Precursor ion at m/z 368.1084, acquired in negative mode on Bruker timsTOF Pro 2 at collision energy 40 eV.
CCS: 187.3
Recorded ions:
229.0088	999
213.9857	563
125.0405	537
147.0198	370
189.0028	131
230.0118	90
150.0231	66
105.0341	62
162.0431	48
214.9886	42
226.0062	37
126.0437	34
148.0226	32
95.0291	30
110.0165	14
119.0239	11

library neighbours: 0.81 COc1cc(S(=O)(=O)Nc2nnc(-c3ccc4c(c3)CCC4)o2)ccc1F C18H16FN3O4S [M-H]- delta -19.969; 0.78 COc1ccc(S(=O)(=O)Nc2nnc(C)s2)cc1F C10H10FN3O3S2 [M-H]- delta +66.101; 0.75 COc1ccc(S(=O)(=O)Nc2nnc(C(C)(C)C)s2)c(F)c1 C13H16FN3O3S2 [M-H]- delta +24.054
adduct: [M-H]-
neutral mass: 369.1159
formula: C16H20FN3O4S
fragments: 189.0028 C7H6FO3S-; 125.0405 C7H6FO-; 105.0341 C7H5O-
smiles: COc1ccc(S(=O)(=O)Nc2nnc(CC3CCCCC3)o2)c(F)c1
